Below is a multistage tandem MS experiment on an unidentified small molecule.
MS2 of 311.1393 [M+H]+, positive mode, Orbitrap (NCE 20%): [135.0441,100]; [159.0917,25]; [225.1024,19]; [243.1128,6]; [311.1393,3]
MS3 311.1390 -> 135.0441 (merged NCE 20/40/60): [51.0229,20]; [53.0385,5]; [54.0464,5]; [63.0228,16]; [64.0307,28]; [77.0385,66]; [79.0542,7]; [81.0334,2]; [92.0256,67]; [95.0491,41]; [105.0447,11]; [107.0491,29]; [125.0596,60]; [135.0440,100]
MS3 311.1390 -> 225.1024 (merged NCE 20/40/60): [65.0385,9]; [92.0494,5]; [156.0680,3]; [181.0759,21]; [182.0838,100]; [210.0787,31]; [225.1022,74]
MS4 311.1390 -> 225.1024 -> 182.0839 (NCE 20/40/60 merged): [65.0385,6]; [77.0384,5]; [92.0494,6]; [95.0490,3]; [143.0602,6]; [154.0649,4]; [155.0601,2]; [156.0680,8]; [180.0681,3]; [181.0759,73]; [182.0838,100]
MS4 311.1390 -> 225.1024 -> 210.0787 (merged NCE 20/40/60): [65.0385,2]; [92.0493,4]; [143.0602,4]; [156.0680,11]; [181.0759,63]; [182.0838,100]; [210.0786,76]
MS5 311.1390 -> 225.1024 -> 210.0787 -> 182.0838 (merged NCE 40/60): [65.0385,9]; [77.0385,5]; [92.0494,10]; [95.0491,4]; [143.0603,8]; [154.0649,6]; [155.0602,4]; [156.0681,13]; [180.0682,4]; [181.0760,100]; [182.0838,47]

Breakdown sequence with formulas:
C18H19N2O3+ -(C10H12N2O)-> C8H7O2+
C18H19N2O3+ -(C4H6O2)-> C14H13N2O+ -(C2H3O)-> C12H10N2+
C18H19N2O3+ -(C4H6O2)-> C14H13N2O+ -(CH3)-> C13H10N2O+ -(CO)-> C12H10N2+
FORMULA: C18H18N2O3
SMILES: N1C(=O)CC(C)N(C(=O)c2cccc(OC)c2)c2ccccc21
NAME: 5-(3-methoxybenzoyl)-4-methyl-1,3,4,5-tetrahydro-2H-1,5-benzodiazepin-2-one
